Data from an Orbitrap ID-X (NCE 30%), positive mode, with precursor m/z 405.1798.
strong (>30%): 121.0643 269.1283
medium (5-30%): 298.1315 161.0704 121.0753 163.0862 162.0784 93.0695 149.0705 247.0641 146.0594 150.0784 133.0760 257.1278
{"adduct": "[M+H]+", "formula": "C24H24N2O4", "smiles": "Cc1ccc(OCC(=O)Nc2ccc(NC(=O)COc3ccc(C)cc3)cc2)cc1", "name": "2-(4-methylphenoxy)-N-(4-{[(4-methylphenoxy)acetyl]amino}phenyl)acetamide"}
